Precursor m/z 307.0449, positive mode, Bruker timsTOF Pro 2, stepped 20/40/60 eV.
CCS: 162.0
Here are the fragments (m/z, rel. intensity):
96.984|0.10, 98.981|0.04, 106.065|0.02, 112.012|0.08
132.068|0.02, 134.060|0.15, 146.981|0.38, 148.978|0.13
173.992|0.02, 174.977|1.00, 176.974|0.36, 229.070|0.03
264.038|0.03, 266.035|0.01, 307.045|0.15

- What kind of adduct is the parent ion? [M+H]+
- What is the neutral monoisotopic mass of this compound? 306.0371
- Can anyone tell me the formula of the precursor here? C15H10ClF2N2O+
- Assign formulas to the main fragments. 264.038 C14H9ClF2N+; 174.977 C7H2ClF2O+; 146.981 C6H2ClF2+; 134.060 C8H8NO+; 112.012 C6H2F2+
- Assignment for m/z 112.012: C6H2F2+
- Losses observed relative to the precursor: CHNO (isocyanic acid) to 264.038
- Provide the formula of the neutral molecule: C15H9ClF2N2O
- Rings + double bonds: 11
- Functional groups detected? amide; nitrile; benzene ring; aryl fluoride; aryl chloride
- Proposed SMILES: N#CCc1ccccc1NC(=O)c1cc(F)c(F)cc1Cl
- Compound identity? 2-chloro-N-[2-(cyanomethyl)phenyl]-4,5-difluorobenzamide
